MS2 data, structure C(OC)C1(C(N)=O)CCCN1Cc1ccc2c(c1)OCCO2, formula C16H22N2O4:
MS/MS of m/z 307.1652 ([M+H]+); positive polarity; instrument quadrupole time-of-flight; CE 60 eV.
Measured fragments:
dominant (above 30% of base peak): 77.039,123.045,149.060
intermediate (5-30%): 91.055,93.071,103.055,105.034,121.065,131.050
Collision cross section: 171.6
